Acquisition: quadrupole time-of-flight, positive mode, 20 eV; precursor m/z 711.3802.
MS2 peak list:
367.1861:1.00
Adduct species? [2M+Na]+
Molecular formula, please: C17H24N6O2
Give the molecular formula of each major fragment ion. 367.1861 C17H24N6NaO2+
